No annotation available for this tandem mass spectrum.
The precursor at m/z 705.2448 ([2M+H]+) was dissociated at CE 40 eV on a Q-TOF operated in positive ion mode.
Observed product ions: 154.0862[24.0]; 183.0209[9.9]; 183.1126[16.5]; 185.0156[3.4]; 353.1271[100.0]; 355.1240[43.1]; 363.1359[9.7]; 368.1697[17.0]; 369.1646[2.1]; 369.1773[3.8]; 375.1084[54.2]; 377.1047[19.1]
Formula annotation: C17H21ClN2O4
Q: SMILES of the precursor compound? O=C(NCc1cc(Cl)c2c(c1)OCCO2)N1CCC2(CCOC2)C1
What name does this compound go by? N-[(8-chloro-2,3-dihydro-1,4-benzodioxin-6-yl)methyl]-2-oxa-7-azaspiro[4.4]nonane-7-carboxamide
